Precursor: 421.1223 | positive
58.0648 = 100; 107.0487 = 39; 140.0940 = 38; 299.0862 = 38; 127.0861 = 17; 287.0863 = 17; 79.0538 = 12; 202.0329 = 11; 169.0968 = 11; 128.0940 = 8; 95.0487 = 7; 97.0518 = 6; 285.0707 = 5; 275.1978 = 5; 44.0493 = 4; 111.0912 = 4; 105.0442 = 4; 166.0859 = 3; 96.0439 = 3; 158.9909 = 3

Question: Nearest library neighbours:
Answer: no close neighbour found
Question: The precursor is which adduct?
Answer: [M+H]+
Question: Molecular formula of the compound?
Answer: C20H21FN2O5S
Question: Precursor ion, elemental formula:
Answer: C20H22FN2O5S+
Question: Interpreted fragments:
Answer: 299.0862 C13H16FN2O3S+; 287.0863 C12H16FN2O3S+; 202.0329 C8H9FNO2S+; 140.0940 C7H12N2O+; 127.0861 C6H11N2O+; 107.0487 C7H7O+; 79.0538 C6H7+; 58.0648 C3H8N+
Question: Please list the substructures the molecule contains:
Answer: amide, sulfonamide, benzene ring, morpholine, aryl fluoride
Question: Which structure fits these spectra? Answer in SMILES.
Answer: O=C(COc1ccccc1)N1CC2CN(S(=O)(=O)c3ccc(F)cc3)CC(C1)O2
Question: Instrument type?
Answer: Orbitrap ID-X
Question: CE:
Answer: NCE 45%
